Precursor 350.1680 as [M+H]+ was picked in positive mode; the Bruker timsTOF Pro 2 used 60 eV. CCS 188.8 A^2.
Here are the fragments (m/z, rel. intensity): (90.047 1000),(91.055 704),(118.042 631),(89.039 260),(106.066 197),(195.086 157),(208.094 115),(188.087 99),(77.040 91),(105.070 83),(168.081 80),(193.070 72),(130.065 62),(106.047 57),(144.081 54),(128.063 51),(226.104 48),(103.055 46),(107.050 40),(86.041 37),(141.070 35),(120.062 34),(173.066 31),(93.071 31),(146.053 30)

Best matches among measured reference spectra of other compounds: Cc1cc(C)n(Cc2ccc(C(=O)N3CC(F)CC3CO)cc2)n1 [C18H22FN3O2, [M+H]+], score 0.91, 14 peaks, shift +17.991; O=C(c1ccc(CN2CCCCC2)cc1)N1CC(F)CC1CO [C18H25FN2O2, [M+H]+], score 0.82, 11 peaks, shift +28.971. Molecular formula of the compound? C18H21F2N3O2. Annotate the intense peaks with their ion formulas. 208.094 C12H12F2N+; 195.086 C11H11F2N+; 193.070 C11H9F2N+; 188.087 C12H11FN+; 168.081 C12H10N+; 130.065 C9H8N+; 91.055 C4H8FO+; 89.039 C4H6FO+. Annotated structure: Cc1cc(C)n(Cc2ccc(C(=O)N3CC(F)(F)CC3CO)cc2)n1.
